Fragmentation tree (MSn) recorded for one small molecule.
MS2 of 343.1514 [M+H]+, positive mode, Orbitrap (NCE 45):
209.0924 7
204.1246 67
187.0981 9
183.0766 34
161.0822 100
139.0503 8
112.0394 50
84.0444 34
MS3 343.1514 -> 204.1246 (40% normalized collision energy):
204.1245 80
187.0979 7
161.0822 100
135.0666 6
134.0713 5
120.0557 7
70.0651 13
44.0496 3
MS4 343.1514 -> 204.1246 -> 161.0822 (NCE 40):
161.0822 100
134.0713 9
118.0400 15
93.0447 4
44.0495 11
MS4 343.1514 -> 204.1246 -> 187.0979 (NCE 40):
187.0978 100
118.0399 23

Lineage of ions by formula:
C16H19N6O3+ -(C6H5NO3)-> C10H14N5+ -(C2H5N)-> C8H9N4+
C16H19N6O3+ -(C6H5NO3)-> C10H14N5+ -(H3N)-> C10H11N4+
So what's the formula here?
C16H18N6O3
Deduced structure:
c1nc(N2CCN(C(=O)CN3C(=O)CCC3=O)CC2)c2cc[nH]c2n1
